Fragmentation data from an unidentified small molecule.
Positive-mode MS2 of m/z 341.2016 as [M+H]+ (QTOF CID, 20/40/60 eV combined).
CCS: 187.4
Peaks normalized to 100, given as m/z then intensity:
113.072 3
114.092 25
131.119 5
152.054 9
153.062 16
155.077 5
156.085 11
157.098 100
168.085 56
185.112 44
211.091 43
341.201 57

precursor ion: C16H29N4O2S+
formula: C16H28N4O2S
name: 3-[2-(4-tert-butyl-1,3-thiazol-2-yl)ethyl]-1-[2-(morpholin-4-yl)ethyl]urea
smiles: C1COCCN1CCNC(=O)NCCc1nc(C(C)(C)C)cs1
